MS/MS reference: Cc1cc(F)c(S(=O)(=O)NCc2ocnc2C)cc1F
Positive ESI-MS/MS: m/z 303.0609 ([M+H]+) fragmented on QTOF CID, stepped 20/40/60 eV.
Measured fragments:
{303.0612,100 (C12H13F2N2O3S+); 83.0609,21 (C4H7N2+); 127.0358,18 (C7H5F2+); 175.0026,13 (C7H5F2OS+); 190.9976,12 (C7H5F2O2S+); 96.0448,9 (C5H6NO+); 111.0555,6 (C5H7N2O+); 143.0309,6; 84.0446,5 (C4H6NO+); 84.0683,5 (C4H8N2+); 115.0359,4 (C6H5F2+); 101.0201,4; 107.0297,4 (C7H4F+); 220.0236,2 (C8H8F2NO2S+); 155.0421,2; 95.0295,2 (C6H4F+)}
